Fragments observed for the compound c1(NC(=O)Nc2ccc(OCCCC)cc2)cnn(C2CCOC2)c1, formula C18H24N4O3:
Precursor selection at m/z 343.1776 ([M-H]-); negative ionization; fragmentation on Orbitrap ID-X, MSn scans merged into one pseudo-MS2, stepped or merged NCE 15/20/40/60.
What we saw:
41.9982 | 3 [CNO-]; 81.0328 | 6 [C3H3N3-]; 107.0371 | 100; 108.0198 | 54 [C4H2N3O-]; 152.0817 | 16 [C7H10N3O-]; 164.1067 | 26; 178.0607 | 7 [C8H8N3O2-]; 196.0711 | 3; 343.1751 | 5 [C18H23N4O3-]
